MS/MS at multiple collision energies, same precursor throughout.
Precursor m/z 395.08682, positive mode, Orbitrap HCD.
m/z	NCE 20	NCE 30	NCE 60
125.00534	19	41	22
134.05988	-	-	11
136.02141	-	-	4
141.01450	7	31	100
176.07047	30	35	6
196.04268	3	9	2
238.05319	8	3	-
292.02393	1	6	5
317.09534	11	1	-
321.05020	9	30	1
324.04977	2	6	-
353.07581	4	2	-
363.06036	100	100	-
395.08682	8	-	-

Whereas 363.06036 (C17H13F2N2O3S+) is the most intense fragment under gentle conditions, 141.01450 (C7H3F2O+) prevails under harsh ones.
Question: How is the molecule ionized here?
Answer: [M+H]+
Question: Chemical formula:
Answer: C18H16F2N2O4S
Question: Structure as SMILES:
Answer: C1CN(C(C)=O)Cc2sc(NC(=O)c3c(F)cccc3F)c(C(=O)OC)c21
